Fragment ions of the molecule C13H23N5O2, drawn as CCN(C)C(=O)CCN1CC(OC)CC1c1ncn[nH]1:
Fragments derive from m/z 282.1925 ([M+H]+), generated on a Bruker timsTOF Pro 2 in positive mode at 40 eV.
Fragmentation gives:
strong [above 30% of base peak] at m/z 86.0602 [C4H8NO+]	181.1089 [C8H13N4O+].
medium [5-30%] at m/z 80.0495 [C5H6N+]	96.0559 [C4H6N3+]	112.0758 [C6H10NO+]	114.0916 [C6H12NO+]	120.0558 [C6H6N3+]	122.0715 [C6H8N3+]	149.0828 [C7H9N4+].
